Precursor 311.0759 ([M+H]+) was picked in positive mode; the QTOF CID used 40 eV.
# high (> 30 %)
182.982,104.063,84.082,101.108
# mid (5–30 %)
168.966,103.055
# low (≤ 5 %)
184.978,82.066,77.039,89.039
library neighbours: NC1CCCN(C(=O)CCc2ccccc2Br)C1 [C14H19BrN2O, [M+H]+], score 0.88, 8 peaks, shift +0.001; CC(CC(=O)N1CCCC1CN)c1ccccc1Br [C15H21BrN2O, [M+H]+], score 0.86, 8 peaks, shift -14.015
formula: C14H19BrN2O
fragments: 182.982 C8H8Br+, 168.966 C7H6Br+, 104.063 C8H8+, 101.108 C5H13N2+, 84.082 C5H10N+
smiles: NCC1CCN(C(=O)CCc2ccccc2Br)C1
